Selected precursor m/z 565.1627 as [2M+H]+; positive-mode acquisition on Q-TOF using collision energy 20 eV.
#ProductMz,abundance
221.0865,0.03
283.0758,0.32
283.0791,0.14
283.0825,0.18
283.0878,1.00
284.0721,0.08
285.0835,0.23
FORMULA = C13H15ClN2O3
RDBE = 7
